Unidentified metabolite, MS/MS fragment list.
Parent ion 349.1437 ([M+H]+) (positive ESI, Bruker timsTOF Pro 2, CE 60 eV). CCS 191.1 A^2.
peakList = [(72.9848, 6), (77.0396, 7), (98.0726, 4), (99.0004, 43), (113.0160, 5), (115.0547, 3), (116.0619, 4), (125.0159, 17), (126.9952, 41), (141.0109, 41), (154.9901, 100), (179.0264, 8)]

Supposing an [M+H]+ ion, M works out to 349.1437 - 1.0073 = 348.1364 Da.
Tolerance 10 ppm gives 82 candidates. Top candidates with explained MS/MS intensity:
C13H22FN4O4P +0.4 ppm, 100%
C15H20N6O2S -1.2 ppm, 97%
C10H21ClN10S +1.2 ppm, 100%
C17H21ClN4O2 +3.2 ppm, 100%
C16H21N4O3P +3.7 ppm, 100%
C17H21ClN4O2 and C10H21ClN10S tie on the fragments. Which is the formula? C17H21ClN4O2 (+3.2 ppm, RDBE 9).
What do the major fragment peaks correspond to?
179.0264 C10H8ClO+, loss of C7H14N4O
154.9901 C7H4ClO2+, loss of C10H18N4
141.0109 C7H6ClO+, loss of C10H16N4O
126.9952 C6H4ClO+, loss of C11H18N4O
125.0159 C7H6Cl+, loss of C10H16N4O2; chlorobenzyl
113.0160 C6H6Cl+, loss of C11H16N4O2
99.0004 C5H4Cl+, loss of C12H18N4O2
98.0726 C4H8N3+, loss of C13H14ClNO2
77.0396 C6H5+, loss of C11H17ClN4O2; phenyl
Explained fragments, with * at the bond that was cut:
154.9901 *Oc1ccc(Cl)cc1C(*)=O
141.0109 *COc1ccc(Cl)cc1*
126.9952 *Oc1ccc(Cl)cc1*
113.0160 *c1ccc(Cl)cc1*
Structure: CCCOc1ccc(Cl)cc1C(=O)N1CC(n2nc(C)nc2C)C1 (C17H21ClN4O2).
